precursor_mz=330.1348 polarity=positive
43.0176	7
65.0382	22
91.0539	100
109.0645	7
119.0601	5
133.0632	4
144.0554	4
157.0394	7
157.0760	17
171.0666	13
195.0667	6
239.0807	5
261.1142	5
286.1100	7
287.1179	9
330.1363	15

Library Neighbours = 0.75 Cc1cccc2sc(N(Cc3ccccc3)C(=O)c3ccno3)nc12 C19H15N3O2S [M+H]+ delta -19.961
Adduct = [M+H]+
Neutral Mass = 329.1277
Formula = C19H15N5O
Fragments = 286.1100 C17H12N5+; 261.1142 C16H13N4+; 239.0807 C12H9N5O+; 195.0667 C11H7N4+; 91.0539 C7H7+; 65.0382 C5H5+
Smiles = Cc1cccc(-c2cc3nc(-c4ccc(C)o4)c(C#N)c(N)n3n2)c1
Instrument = Orbitrap ID-X
Collision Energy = NCE 60%
